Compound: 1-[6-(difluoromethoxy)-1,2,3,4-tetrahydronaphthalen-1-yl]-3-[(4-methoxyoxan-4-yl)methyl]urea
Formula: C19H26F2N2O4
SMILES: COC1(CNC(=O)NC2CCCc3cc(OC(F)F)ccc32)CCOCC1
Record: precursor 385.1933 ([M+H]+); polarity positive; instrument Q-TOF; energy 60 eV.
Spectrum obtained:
strong (>30%): 129.0706 147.0811 197.0778 [C11H11F2O+]
medium (5-30%): 84.0817 [C5H10N+] 91.0553 97.0657 [C6H9O+] 107.0497 [C7H7O+] 109.0456 119.0861 127.0549 128.0624 [C10H8+] 149.0773 157.0460 [C8H7F2O+] 157.0653 [C11H9O+]
weak (<5%): 132.0581 134.0540
